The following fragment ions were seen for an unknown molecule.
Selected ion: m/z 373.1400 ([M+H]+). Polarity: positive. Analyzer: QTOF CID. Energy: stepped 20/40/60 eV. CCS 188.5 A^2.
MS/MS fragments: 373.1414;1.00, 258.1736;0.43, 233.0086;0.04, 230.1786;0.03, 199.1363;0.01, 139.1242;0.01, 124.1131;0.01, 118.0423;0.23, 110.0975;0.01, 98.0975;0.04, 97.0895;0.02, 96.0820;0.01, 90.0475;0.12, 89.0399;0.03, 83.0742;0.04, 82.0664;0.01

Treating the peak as [M+H]+ leaves a neutral of 373.1400 - 1.0073 = 372.1327 Da.
Mass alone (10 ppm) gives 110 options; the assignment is C17H22F2N2O3S, error +2.2 ppm, RDBE 7.
Annotated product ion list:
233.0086 C9H7F2O3S+, loss of C8H16N2
98.0975 C6H12N+, loss of C11H11F2NO3S
83.0742 C5H9N+, loss of C12H14F2NO3S
Cleaved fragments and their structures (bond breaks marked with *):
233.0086 *C(=O)c1ccc(CS(=O)(=O)C(F)F)cc1
83.0742 *C1CCC(*)N1C
Final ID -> O=C(c1ccc(CS(=O)(=O)C(F)F)cc1)N1CCC2CCC(C1)N2C | C17H22F2N2O3S
